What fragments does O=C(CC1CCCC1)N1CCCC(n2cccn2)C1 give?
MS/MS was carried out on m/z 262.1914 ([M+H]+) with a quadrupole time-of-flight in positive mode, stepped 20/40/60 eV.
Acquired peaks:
83.0855 10 C6H11+
84.0808 100 C5H10N+
152.1189 29 C8H14N3+
194.1549 16 C12H20NO+
262.1921 51 C15H24N3O+
